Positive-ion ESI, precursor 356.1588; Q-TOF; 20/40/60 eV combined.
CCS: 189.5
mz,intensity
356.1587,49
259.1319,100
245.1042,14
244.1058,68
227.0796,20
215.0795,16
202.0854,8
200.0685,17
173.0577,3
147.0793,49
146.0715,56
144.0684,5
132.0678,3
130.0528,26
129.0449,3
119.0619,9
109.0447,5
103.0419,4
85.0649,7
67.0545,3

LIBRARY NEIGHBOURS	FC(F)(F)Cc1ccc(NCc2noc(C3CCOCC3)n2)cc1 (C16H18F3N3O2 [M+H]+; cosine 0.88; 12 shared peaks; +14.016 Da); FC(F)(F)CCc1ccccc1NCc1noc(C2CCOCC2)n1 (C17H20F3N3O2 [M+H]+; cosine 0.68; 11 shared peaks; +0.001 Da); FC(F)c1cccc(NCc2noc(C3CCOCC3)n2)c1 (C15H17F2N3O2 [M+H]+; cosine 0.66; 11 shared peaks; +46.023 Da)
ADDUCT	[M+H]+
FORMULA	C17H20F3N3O2
FRAGMENTS	244.1058 C11H13F3N3+, 200.0685 C10H9F3N+, 173.0577 C9H8F3+, 146.0715 C8H8N3+, 132.0678 C8H8N2+, 130.0528 C8H6N2+, 103.0419 C7H5N+, 85.0649 C5H9O+
GROUPS	aniline nitrogen; benzene ring; trifluoromethyl
SMILES	FC(F)(F)CCc1ccc(NCc2noc(C3CCOCC3)n2)cc1
